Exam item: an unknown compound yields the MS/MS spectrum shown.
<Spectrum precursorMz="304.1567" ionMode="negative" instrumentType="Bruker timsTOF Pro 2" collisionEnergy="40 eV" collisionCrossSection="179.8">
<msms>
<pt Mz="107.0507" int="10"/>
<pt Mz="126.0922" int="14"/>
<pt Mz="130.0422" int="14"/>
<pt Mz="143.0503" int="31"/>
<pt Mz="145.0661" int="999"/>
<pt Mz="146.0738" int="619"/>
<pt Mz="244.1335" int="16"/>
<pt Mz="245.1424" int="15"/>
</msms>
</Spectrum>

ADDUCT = [M-H]-
NEUTRAL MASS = 305.1627
PRECURSOR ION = C17H22NO4-
FRAGMENTS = 146.0738 C10H10O-, 145.0661 C10H9O-, 143.0503 C10H7O-
FORMULA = C17H23NO4
RDBE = 7
GROUPS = carboxylic acid, lactam, methoxy, benzene ring
SMILES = CCCCN1C(=O)CCC(C(=O)O)C1c1ccc(OC)cc1
